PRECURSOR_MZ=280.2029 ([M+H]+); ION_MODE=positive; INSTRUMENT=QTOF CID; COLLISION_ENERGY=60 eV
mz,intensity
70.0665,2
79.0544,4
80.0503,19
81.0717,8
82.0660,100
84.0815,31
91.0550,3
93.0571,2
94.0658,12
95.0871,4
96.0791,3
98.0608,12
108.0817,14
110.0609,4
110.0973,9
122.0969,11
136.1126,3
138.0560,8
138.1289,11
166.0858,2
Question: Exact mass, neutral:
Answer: 279.1947
Question: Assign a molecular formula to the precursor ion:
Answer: C15H26N3O2+
Question: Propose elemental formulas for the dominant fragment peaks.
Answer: 84.0815 C5H10N+; 82.0660 C5H8N+; 80.0503 C5H6N+
Question: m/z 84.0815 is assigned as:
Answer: C5H10N+
Question: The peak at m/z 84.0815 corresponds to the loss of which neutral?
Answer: C10H16N2O2
Question: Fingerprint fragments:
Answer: 84.0815 = tetrahydropyridinium (piperidine type)
Question: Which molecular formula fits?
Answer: C15H25N3O2
Question: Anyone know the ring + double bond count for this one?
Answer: 5
Question: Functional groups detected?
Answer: amide; lactam; tertiary amine; piperidine
Question: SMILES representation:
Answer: C=C(C)CN1CCC(NC(=O)C2CC(=O)N(C)C2)CC1
